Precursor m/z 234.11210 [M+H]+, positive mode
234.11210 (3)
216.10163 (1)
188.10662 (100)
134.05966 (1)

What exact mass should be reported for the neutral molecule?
233.1052
Possible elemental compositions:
C11H17F2NS (-0.7 ppm), C13H15NO3 (-1.6 ppm), C8H16ClN5O (+2.1 ppm), C8H15F4NO2 (+4.0 ppm); 6 CHNOPSFCl formulas within 5 ppm
Anyone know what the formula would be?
C13H15NO3
Structure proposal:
CC(C)C(C(=O)O)N1Cc2ccccc2C1=O
Q: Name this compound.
(2R)-3-methyl-2-(1-oxo-2,3-dihydro-1H-isoindol-2-yl)butanoic acid
Organisms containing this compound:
Hericium erinaceus
Which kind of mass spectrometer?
Orbitrap ID-X
Collision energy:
20% (normalized)
